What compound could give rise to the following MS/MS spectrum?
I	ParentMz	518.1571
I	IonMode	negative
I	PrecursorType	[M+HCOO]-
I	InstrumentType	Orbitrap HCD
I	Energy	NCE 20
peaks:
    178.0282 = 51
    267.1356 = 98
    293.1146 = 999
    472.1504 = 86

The [M+HCOO]- assignment implies a neutral mass of 518.1571 - 44.9982 = 473.1589 Da.
Within 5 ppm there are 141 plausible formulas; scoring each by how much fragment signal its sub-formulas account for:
C22H19F4N7O +0.4 ppm, 100%
C18H24F5N3O6 +0.8 ppm, 100%
C19H23N9O4S -1.0 ppm, 100%
C24H23ClF3N5 -1.1 ppm, 100%
Spectrum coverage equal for C22H19F4N7O and C18H24F5N3O6. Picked C22H19F4N7O, +0.4 ppm, RDBE 15.
MS2 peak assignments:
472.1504 C22H18F4N7O-, loss of formic acid from the adduct (CH2O2)
267.1356 C14H15N6-, loss of C9H5F4NO3
Possible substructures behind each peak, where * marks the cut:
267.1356 *Nc1ccc(-c2nn(C(C)C)c3ncnc(N)c23)cc1
What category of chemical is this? Organoheterocyclic compounds > Azoles > Pyrazoles
Compound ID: AD80; molecular formula C22H19F4N7O; SMILES CC(C)n1nc(-c2ccc(NC(=O)Nc3cc(C(F)(F)F)ccc3F)cc2)c2c(N)ncnc21
